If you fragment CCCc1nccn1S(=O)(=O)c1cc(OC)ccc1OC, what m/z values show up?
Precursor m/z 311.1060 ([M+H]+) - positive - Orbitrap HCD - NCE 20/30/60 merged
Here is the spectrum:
53.038	7
77.038	9 <C6H5+>
79.054	29 <C6H7+>
81.070	9 <C6H9+>
92.025	18 <C6H4O+>
94.041	19 <C6H6O+>
95.049	61 <C6H7O+>
105.033	8 <C7H5O+>
105.044	22
109.064	100 <C7H9O+>
125.059	28 <C7H9O2+>
135.055	12
137.059	67 <C8H9O2+>
138.067	9 <C8H10O2+>
153.054	11
201.021	4 <C8H9O4S+>
219.032	28
311.106	59 <C14H19N2O4S+>
